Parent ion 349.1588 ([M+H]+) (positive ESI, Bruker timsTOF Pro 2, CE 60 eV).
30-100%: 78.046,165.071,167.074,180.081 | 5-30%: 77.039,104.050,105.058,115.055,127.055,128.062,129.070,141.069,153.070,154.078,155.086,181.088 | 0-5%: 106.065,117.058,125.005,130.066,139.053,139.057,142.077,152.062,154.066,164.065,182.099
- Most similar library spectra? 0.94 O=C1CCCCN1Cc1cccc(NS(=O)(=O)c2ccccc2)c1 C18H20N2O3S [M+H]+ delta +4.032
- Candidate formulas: C18H24N2O3S (+2.2 ppm), C23H21FO2 (-3.0 ppm), C10H21ClN10O2 (-6.4 ppm), C11H24F3N4O3P (-6.6 ppm); 67 CHNOPSFCl formulas within 10 ppm
- What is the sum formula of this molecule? C18H24N2O3S
- Give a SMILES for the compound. CCC(O)CN(C)Cc1cccc(NS(=O)(=O)c2ccccc2)c1
- Common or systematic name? N-[3-({[(2R)-2-hydroxybutyl](methyl)amino}methyl)phenyl]benzenesulfonamide
